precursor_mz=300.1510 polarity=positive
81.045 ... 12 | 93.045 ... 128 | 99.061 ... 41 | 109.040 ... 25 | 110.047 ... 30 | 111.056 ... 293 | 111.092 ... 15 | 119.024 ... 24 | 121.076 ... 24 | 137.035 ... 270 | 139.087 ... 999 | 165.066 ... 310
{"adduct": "[M+H]+", "formula": "C14H19F2N3O2", "groups": "urea; pyridine", "smiles": "CCn1cccc(NC(=O)NC2CCCC(F)(F)C2)c1=O", "name": "1-(3,3-difluorocyclohexyl)-3-(1-ethyl-2-oxo-1,2-dihydropyridin-3-yl)urea", "instrument": "Bruker timsTOF Pro 2", "collision_energy": "40 eV", "ccs": "233.3"}
